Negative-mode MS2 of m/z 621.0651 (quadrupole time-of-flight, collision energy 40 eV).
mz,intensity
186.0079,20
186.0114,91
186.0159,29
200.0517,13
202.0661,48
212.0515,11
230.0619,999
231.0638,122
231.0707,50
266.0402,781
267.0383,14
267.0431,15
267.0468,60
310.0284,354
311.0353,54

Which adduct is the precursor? [2M-H]-
Formula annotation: C14H11ClFNO4
What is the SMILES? N(Cc1ccc(C(=O)O)o1)C(=O)c1cc(C)c(F)cc1Cl
